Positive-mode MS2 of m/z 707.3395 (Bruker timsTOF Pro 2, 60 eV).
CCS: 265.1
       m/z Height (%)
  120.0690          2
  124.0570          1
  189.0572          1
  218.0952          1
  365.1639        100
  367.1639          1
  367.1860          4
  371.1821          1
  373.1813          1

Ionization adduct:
[2M+Na]+
Write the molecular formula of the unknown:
C20H23FN2O2
Anyone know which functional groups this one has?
amide, aniline nitrogen, benzene ring, aryl fluoride
Inferred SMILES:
O=C(CNc1ccccc1F)NCC1(c2ccccc2)CCOCC1
